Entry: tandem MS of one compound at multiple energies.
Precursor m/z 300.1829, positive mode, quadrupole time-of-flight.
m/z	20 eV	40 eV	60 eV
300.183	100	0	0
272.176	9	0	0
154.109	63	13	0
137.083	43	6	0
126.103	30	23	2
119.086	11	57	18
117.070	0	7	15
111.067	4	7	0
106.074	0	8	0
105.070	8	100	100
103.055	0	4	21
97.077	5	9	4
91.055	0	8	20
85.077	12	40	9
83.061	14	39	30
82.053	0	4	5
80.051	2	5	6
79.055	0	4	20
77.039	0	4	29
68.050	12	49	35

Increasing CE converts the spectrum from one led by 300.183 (C16H22N5O+) to one led by 105.070 (C8H9+).
{"adduct": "[M+H]+", "fragments": "154.109 C6H12N5+; 137.083 C6H9N4+; 119.086 C9H11+; 117.070 C9H9+; 105.070 C8H9+; 103.055 C8H7+; 91.055 C7H7+; 85.077 C4H9N2+", "formula": "C16H21N5O", "smiles": "Cc1ccccc1CCC(=O)NC1CNCC1n1ccnn1"}
